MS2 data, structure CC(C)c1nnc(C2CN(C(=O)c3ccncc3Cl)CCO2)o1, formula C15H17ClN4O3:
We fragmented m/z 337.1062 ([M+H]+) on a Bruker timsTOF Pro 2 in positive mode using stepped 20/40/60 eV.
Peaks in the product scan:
-----
> 111.9952 41 [C5H3ClN+]
> 113.0026 20
> 139.0560 19
> 139.9903 95 [C6H3ClNO+]
> 225.0428 25 [C10H10ClN2O2+]
> 337.1068 100 [C15H18ClN4O3+]
-----
CCS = 179.7
